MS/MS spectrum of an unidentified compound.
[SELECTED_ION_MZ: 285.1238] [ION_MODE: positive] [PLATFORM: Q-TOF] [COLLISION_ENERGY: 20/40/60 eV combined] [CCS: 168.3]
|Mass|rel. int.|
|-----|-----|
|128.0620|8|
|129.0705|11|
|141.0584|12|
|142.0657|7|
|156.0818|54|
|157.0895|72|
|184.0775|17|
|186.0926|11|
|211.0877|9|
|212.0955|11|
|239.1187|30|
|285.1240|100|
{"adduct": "[M+H]+", "formula": "C16H16N2O3", "smiles": "Cc1ccc2nc(C)c(C(=O)NC3(C(=O)O)CC3)cc2c1"}
